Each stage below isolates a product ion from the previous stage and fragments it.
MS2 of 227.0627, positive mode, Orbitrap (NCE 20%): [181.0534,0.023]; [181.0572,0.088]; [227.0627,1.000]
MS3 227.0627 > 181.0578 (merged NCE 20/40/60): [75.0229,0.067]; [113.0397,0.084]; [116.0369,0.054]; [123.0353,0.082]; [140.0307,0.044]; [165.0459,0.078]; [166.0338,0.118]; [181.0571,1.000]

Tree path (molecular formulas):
C10H9F2N2O2+ -(CH2O2)-> C9H7F2N2+
1. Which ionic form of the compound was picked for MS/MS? [M+H]+
2. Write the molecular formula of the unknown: C10H8F2N2O2
3. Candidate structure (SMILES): Cn1c(C(F)(F)C(=O)O)nc2ccccc21
